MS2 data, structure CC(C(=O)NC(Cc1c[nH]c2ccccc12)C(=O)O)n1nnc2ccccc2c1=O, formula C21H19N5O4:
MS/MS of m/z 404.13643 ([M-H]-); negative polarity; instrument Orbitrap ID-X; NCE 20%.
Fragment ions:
# intense [above 30% of base peak]
157.07587, 174.05474, 100.00313, 332.13834
# moderate [5-30%]
229.06012, 203.08104, 186.05460, 146.06001, 144.04439, 404.13431, 116.04961, 146.03477, 142.06508, 120.04452, 130.06520, 41.99795
